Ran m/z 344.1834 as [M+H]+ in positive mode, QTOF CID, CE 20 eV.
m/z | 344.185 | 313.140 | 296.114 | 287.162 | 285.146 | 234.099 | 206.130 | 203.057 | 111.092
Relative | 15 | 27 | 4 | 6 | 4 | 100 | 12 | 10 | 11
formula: C16H21N7O2
smiles: NC(=O)c1cncc(NC2CC(=O)N(C)C2c2c(C)nn(C)c2C)n1
